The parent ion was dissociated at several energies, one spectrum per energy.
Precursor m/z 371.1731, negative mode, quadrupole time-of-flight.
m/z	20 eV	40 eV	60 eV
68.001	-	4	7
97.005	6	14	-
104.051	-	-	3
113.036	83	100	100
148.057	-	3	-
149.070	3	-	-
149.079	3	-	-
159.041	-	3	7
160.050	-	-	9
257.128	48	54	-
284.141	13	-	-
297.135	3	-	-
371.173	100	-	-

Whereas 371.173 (C19H23N4O4-) is the most intense fragment under gentle conditions, 113.036 (C4H5N2O2-) prevails under harsh ones.
adduct: [M-H]-
fragments: 284.141 C16H18N3O2-, 257.128 C15H17N2O2-, 113.036 C4H5N2O2-, 97.005 C3HN2O2-
formula: C19H24N4O4
smiles: N(C(C)=O)c1cccc(C(=O)N2CCCCCC2c2noc(COC)n2)c1
